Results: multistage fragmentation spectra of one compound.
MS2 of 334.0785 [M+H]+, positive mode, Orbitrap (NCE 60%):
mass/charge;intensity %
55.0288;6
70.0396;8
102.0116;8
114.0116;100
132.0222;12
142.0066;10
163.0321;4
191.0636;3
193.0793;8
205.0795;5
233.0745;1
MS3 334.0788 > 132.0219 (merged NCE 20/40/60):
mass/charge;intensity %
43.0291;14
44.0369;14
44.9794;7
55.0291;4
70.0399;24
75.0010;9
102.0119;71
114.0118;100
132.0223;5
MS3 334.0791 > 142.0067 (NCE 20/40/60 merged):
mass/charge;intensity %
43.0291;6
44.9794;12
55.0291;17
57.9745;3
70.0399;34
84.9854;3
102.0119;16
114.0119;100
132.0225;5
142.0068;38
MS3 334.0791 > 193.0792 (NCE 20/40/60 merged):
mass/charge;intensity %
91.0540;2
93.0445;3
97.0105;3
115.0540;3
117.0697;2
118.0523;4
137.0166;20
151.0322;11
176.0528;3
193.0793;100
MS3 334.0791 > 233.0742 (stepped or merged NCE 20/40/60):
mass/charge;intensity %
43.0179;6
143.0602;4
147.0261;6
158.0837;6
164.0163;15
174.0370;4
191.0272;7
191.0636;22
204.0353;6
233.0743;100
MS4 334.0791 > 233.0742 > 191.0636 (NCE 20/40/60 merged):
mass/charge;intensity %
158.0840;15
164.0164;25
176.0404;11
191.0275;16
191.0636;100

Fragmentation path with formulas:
C14H16N5OS2+ -(C10H12N2S)-> C4H4N3OS+
C14H16N5OS2+ -(C4H3N3OS)-> C10H13N2S+
C14H16N5OS2+ -(C2H3N3S)-> C12H13N2OS+ -(C2H2O)-> C10H11N2S+
Which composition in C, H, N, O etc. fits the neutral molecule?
C14H15N5OS2
2D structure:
CC1CCc2c(sc(NC(=O)CSc3ncn[nH]3)c2C#N)C1
